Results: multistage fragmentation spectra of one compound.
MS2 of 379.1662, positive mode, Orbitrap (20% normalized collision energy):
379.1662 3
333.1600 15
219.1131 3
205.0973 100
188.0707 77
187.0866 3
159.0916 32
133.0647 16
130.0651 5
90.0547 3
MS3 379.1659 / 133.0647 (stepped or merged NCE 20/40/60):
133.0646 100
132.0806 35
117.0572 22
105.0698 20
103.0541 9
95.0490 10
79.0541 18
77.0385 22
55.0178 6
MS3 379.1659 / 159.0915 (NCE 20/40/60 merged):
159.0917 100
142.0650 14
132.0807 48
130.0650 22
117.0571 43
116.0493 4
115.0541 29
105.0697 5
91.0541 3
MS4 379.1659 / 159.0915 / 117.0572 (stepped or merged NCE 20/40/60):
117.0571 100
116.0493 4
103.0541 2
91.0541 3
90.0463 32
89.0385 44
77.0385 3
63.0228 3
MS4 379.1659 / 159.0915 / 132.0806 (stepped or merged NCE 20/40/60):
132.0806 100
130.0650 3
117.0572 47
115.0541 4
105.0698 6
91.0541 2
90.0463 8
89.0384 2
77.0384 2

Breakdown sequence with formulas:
C22H23N2O4+, minus C13H14N2O3 gives C9H9O+
C22H23N2O4+, minus C12H12O4 gives C10H11N2+, minus C2H4N gives C8H7N+
C22H23N2O4+, minus C12H12O4 gives C10H11N2+, minus CHN gives C9H10N+
What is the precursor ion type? [M+H]+. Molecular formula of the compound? C22H22N2O4. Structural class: Carboxylic acids and derivatives. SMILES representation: O=C(CCc1ccc2c(c1)CCO2)NC(Cc1c[nH]c2ccccc12)C(=O)O.
